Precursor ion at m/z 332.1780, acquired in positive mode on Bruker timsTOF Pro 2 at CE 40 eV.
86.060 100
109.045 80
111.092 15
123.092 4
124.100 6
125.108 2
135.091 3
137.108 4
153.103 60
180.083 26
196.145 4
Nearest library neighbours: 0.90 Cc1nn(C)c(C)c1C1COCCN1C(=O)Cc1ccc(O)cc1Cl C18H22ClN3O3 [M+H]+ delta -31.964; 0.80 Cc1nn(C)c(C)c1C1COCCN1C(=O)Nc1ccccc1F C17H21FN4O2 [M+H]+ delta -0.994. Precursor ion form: [M+H]+. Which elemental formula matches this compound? C18H22FN3O2. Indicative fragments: 109.045 = fluorobenzyl. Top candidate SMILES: C1OCCN(C(=O)Cc2ccc(F)cc2)C1c1c(C)nn(C)c1C. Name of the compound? 2-(4-fluorophenyl)-1-[3-(1,3,5-trimethyl-1H-pyrazol-4-yl)morpholin-4-yl]ethan-1-one.
